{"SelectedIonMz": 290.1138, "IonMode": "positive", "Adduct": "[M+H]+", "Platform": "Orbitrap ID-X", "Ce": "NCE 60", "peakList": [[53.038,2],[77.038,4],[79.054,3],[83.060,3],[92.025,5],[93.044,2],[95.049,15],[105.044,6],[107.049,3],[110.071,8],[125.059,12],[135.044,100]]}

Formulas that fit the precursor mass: C14H15N3O4 (+0.9 ppm), C11H19ClF3NO2 (+3.1 ppm), C12H20NO5P (-4.8 ppm); 17 CHNOPSFCl formulas within 5 ppm. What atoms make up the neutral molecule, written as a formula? C14H15N3O4. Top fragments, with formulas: 135.044 C8H7O2+; 110.071 C5H8N3+; 105.044 C6H5N2+; 95.049 C6H7O+; 79.054 C6H7+; 77.038 C6H5+. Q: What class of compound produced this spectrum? Carboxylic acids and derivatives / Amino acids, peptides, and analogues. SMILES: COc1ccc(C(=O)NC(Cc2cnc[nH]2)C(=O)O)cc1.
